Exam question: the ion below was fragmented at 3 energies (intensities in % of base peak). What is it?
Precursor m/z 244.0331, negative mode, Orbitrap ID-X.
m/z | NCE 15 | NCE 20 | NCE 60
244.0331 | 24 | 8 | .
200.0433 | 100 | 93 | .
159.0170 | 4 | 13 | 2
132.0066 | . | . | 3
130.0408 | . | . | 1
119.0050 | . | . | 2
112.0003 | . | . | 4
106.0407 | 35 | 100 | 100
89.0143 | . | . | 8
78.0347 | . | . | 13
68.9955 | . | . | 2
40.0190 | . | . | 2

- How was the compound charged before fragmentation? [M-H]-
- Molecular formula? C9H6F3N3O2
- SMILES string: n1c(C)cc2nc(C(=O)O)cc(C(F)(F)F)n12
